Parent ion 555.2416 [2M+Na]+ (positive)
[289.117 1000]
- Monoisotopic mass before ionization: 266.1267
- Formula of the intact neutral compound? C13H18N2O4
- Write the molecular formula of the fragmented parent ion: C26H36N4NaO8+
- Which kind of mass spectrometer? Bruker timsTOF Pro 2
- Energy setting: 20 eV
- CCS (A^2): 235.2
